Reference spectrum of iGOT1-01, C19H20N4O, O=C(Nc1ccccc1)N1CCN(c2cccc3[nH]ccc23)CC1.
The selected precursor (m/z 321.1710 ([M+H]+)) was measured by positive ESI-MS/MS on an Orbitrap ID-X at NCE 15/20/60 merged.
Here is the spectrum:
M/Z;relative abundance;Ion
202.1342;1.00;C12H16N3+
159.0919;0.30;C10H11N2+
157.0763;0.19;C10H9N2+
130.0654;0.09;C9H8N+
131.0606;0.08;C8H7N2+
156.0685;0.04;C10H8N2+
117.0575;0.04;C8H7N+
158.0841;0.04;C10H10N2+
185.1079;0.03;C12H13N2+
132.0810;0.03;
145.0763;0.02;C9H9N2+
132.0685;0.02;C8H8N2+
131.0730;0.02;
